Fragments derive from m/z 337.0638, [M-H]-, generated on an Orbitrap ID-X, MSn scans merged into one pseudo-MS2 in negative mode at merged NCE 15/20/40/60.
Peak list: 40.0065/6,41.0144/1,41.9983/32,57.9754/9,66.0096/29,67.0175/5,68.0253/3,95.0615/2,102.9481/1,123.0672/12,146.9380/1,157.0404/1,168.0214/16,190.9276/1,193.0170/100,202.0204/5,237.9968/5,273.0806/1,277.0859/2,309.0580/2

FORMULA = C13H15ClN6OS
SMILES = CCCn1nnc(NC(=S)NC(=O)c2ccc(C)cc2Cl)n1
NAME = 2-chloro-4-methyl-N-[(2-propyl-2H-tetrazol-5-yl)carbamothioyl]benzamide
